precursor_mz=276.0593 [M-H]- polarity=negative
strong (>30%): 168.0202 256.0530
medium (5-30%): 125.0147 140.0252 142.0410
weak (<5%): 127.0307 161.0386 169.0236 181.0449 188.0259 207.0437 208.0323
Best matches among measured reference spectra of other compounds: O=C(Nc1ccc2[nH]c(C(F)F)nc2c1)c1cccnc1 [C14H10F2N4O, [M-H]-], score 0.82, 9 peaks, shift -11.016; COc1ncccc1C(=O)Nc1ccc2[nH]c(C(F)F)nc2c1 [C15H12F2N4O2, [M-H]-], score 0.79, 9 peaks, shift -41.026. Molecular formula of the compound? C13H9F2N3O2. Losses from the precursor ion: FH (hydrogen fluoride) to 256.0530. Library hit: N-[2-(difluoromethyl)-1H-1,3-benzodiazol-5-yl]furan-2-carboxamide. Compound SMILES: O=C(Nc1ccc2[nH]c(C(F)F)nc2c1)c1ccco1. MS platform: Bruker timsTOF Pro 2. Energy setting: 40 eV. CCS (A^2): 159.9.
